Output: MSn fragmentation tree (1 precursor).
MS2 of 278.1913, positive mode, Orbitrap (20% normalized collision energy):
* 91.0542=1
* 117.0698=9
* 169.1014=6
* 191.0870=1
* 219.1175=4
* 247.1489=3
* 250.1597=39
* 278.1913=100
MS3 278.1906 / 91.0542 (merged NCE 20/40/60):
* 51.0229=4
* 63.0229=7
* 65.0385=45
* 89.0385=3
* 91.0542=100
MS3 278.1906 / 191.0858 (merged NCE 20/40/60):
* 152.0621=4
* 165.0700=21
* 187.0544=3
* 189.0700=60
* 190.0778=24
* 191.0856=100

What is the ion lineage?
C20H24N+, minus C13H17N gives C7H7+
C20H24N+, minus C5H13N gives C15H11+
Question: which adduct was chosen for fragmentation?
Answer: [M+H]+
Question: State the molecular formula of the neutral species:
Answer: C20H23N
Question: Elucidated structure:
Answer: CNCCCC12CCC(c3ccccc31)c1ccccc12
Question: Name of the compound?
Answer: maprotiline
